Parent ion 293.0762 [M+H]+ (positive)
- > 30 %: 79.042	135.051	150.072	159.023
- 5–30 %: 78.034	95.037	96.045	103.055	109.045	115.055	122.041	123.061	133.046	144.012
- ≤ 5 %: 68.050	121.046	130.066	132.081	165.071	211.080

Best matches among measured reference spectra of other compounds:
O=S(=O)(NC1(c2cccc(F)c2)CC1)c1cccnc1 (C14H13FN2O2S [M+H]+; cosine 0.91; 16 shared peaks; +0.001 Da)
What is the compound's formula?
C14H13FN2O2S
Elucidated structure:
O=S(=O)(NC1(c2ccccc2F)CC1)c1cccnc1
Molecule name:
N-[1-(2-fluorophenyl)cyclopropyl]pyridine-3-sulfonamide
Instrument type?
Bruker timsTOF Pro 2
Energy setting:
40 eV
CCS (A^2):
160.8
